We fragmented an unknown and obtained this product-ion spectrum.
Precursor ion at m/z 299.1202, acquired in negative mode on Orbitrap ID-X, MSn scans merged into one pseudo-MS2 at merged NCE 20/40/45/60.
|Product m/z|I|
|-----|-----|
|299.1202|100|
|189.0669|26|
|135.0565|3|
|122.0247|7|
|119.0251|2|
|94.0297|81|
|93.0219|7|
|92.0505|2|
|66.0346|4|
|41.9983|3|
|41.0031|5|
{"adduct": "[M-H]-", "formula": "C17H17FN2O2", "smiles": "O=C(c1cc[nH]c(=O)c1)N1CCC(Cc2ccc(F)cc2)C1"}
